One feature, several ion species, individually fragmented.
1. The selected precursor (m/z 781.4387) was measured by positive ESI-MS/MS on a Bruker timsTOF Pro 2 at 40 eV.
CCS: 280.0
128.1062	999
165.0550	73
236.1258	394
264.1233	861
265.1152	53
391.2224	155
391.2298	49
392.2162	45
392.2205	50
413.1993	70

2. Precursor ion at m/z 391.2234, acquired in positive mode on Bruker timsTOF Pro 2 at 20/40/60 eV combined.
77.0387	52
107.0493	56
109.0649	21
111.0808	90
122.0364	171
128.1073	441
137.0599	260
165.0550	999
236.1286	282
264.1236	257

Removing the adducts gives 390.2157 from 781.4387 as [2M+H]+; 390.2161 from 391.2234 as [M+H]+.
FORMULA	C21H30N2O5
FRAGMENTS	from the [2M+H]+ precursor, 391.2224 C21H31N2O5+, 264.1233 C14H18NO4+, 165.0550 C9H9O3+, 128.1062 C7H14NO+
SMILES	COc1cc(OC)cc(C(=O)NC(C(=O)NC2CC3OCCCC23)C(C)C)c1
